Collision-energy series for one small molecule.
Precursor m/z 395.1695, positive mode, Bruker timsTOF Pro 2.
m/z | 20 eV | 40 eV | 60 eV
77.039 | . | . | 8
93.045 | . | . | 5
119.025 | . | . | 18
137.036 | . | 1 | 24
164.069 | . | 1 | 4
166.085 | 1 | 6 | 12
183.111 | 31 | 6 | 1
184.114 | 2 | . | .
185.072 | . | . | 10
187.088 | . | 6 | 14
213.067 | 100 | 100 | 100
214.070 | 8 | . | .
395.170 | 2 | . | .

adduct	[M+H]+
fragments	213.067 C12H9N2O2+, 183.111 C7H14F3N2+, 166.085 C7H11F3N+, 137.036 C6H5N2O2+
formula	C19H21F3N4O2
smiles	O=C(NCC1CCN(CC(F)(F)F)C1)Nc1ccnc(Oc2ccccc2)c1
